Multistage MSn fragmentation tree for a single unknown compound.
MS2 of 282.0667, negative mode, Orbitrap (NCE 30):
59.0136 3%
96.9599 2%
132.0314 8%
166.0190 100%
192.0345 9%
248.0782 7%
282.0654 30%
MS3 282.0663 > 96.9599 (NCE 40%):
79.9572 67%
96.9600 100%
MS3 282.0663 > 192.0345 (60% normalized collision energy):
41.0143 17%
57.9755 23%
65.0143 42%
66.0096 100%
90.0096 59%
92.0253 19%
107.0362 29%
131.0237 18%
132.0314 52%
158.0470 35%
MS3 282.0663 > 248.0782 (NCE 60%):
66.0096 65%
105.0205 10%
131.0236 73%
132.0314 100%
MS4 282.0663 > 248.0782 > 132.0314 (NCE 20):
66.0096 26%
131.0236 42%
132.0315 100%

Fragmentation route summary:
C10H12N5O3S- -(C3H6O3)-> C7H6N5S-
C10H12N5O3S- -(H2S)-> C10H10N5O3- -(C5H8O3)-> C5H2N5-
{"adduct": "[M-H]-", "formula": "C10H13N5O3S", "smiles": "Nc1nc(S)c2ncn(C3CC(O)C(CO)O3)c2n1"}
